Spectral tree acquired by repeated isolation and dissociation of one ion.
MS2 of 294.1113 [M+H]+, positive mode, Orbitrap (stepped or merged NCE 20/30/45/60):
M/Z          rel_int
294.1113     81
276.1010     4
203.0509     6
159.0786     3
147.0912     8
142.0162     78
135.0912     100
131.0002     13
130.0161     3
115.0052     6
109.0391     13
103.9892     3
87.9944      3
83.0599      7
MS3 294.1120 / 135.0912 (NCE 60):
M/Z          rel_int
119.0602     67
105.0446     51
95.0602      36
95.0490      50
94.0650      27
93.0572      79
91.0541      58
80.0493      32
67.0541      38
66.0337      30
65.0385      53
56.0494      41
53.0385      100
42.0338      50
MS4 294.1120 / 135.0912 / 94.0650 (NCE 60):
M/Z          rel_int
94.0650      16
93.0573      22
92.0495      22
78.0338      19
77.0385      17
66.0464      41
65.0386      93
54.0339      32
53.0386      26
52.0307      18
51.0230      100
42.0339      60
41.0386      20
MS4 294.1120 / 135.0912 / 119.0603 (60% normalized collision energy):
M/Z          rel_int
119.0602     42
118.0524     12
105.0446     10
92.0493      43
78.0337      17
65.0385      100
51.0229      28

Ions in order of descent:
C13H17ClN5O+, minus C5H6ClN3O gives C8H11N2+, minus C2H3N gives C6H8N+
C13H17ClN5O+, minus C5H6ClN3O gives C8H11N2+, minus CH4 gives C7H7N2+
1. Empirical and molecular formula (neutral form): C13H16ClN5O
2. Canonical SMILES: Cn1nccc1C1(O)CCN(c2ncncc2Cl)CC1
